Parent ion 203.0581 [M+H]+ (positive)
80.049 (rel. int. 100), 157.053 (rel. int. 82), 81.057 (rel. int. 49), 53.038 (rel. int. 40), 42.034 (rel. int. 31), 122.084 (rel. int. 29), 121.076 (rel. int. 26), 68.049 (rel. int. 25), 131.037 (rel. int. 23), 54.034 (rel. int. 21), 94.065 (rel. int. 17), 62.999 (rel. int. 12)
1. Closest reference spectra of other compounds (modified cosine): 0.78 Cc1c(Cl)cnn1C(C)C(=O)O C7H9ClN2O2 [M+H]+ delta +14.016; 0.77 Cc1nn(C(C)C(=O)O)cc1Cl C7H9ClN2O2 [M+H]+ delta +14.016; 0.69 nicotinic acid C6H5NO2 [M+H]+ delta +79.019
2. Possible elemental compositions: C8H11ClN2O2 (-0.4 ppm), C7H11N2O3P (+0.5 ppm), C6H7FN4O3 (+3.0 ppm), C4H9F3N4S (+4.1 ppm)
3. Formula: C8H11ClN2O2
4. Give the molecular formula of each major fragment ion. 157.053 C7H10ClN2+; 122.084 C7H10N2+; 80.049 C5H6N+
5. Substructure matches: carboxylic acid, pyrazole, aryl chloride
6. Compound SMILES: Cc1nn(C(C)C(=O)O)c(C)c1Cl
7. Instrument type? Orbitrap ID-X
8. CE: NCE 60%
